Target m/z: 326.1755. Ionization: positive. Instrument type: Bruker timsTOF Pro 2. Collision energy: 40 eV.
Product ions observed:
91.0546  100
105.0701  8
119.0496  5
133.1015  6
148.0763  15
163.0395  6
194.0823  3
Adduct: [M+H]+
Neutral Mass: 325.1678
Precursor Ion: C20H24NO3+
Fragments: 163.0395 C9H7O3+; 148.0763 C9H10NO+; 133.1015 C10H13+; 105.0701 C8H9+; 91.0546 C7H7+
Diagnostic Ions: 91.0546 = benzyl/tropylium
Formula: C20H23NO3
Rdbe: 10
Groups: carboxylic acid, amide, benzene ring
Smiles: CC(C)C(c1ccccc1)N(C)C(=O)c1cccc(CC(=O)O)c1
